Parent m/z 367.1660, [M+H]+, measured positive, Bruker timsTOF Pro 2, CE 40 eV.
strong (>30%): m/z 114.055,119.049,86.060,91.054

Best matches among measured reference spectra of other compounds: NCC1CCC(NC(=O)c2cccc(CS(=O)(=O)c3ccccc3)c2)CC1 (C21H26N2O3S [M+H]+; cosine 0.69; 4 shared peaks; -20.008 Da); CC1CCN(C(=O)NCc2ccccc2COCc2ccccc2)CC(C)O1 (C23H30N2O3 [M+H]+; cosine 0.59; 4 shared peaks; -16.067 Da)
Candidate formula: C21H22N2O4
Formula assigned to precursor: C21H23N2O4+
Peak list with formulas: 119.049 C8H7O+; 114.055 C5H8NO2+; 91.054 C7H7+; 86.060 C4H8NO+
Any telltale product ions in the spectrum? 91.054 = benzyl/tropylium
What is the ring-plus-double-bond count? 12
Connectivity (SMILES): O=C(CCCC(=O)NC1COc2ccccc21)NC1COc2ccccc21
